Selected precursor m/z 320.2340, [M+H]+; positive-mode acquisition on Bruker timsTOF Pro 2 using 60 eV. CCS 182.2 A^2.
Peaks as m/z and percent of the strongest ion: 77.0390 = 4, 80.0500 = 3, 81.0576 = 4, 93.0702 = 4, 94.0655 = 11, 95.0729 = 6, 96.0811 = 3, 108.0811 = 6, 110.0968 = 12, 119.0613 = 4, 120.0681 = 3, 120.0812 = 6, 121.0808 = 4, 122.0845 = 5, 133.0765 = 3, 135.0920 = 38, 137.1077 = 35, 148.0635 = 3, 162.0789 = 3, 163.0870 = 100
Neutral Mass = 319.2260
Precursor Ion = C18H30N3O2+
Fragments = 163.0870 C9H11N2O+; 137.1077 C8H13N2+; 135.0920 C8H11N2+; 110.0968 C7H12N+; 94.0655 C6H8N+
Formula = C18H29N3O2
Rdbe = 6
Groups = alcohol, urea, pyridine
Smiles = Cc1cc(C)c(NC(=O)NC(C)(CO)C2CCCCC2)c(C)n1
Name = 1-(2-cyclohexyl-1-hydroxypropan-2-yl)-3-(2,4,6-trimethylpyridin-3-yl)urea
